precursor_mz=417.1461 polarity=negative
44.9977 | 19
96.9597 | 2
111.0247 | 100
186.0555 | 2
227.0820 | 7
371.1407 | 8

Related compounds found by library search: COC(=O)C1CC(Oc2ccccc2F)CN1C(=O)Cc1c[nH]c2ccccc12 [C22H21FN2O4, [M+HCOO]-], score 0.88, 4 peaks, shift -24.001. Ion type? [M+HCOO]-. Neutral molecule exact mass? 372.1485. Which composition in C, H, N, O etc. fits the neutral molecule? C20H21FN2O4. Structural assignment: c1cccc(OC2CC(C(=O)OC)N(C(=O)Nc3cccc(C)c3)C2)c1F. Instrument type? Orbitrap ID-X. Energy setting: 15% (normalized).
